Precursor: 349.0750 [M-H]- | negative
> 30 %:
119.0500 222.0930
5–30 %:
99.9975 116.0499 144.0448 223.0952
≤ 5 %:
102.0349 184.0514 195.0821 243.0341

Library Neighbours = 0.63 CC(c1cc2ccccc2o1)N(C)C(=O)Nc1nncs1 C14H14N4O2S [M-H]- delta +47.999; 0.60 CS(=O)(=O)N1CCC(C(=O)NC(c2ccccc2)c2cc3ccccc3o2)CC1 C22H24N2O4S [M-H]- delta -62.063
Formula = C18H14N4O2S
Smiles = c1ccc(C(NC(=O)Nc2nncs2)c2cc3ccccc3o2)cc1
Instrument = Bruker timsTOF Pro 2
Collision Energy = 40 eV
Ccs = 191.5
